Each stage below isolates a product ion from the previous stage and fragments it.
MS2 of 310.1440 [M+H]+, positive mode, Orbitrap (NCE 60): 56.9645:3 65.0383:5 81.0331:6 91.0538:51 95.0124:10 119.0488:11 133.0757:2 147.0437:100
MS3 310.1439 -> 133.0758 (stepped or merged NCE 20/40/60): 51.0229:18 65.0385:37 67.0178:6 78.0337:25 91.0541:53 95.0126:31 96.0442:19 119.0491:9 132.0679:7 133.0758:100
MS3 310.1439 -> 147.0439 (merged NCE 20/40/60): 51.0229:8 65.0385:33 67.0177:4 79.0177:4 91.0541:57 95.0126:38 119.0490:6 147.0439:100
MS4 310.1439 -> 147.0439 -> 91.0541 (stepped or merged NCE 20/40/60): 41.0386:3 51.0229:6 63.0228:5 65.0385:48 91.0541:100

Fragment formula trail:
C19H20NO3+ -(C10H13NO)-> C9H7O2+ -(C2O2)-> C7H7+
1. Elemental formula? C19H19NO3
2. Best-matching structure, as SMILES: CCC(C(=O)NCc1ccc(-c2ccoc2)o1)c1ccccc1
